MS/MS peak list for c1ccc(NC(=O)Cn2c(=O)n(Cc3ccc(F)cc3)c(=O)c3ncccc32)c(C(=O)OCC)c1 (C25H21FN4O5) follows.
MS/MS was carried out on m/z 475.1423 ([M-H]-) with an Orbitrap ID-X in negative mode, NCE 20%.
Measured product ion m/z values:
164.0706:64 270.0674:83 284.0827:102 310.0620:1000 385.1099:69 429.0996:415 475.1417:239
